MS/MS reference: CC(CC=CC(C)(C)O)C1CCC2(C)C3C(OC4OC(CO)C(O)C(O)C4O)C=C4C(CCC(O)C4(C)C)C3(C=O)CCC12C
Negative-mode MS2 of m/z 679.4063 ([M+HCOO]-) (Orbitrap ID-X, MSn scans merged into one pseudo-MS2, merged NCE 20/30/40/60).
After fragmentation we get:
mz: 679.406 377.122 233.154 215.070 179.055 173.060 172.053 161.045 144.058 119.034 101.024 89.024 71.013 59.013 55.019 44.998
INTENSITY: 8.6 5.3 76.8 100.0 12.7 32.9 30.7 5.4 19.6 5.7 6.3 12.5 8.2 11.4 7.1 6.2
